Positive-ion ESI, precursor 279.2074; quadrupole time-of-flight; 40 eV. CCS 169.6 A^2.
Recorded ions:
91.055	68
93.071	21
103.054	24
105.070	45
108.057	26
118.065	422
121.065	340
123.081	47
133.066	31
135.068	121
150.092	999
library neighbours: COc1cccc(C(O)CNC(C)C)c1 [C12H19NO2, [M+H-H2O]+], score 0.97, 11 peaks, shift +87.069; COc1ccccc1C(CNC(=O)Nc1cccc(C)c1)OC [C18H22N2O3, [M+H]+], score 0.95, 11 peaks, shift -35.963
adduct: [M+H]+
neutral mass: 278.1994
formula: C16H26N2O2
precursor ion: C16H27N2O2+
fragments: 150.092 C9H12NO+; 133.066 C9H9O+; 123.081 C8H11O+; 121.065 C8H9O+; 118.065 C8H8N+; 105.070 C8H9+; 91.055 C7H7+
smiles: c1ccc(OC)c(C(CNC(=O)CCCC)N(C)C)c1
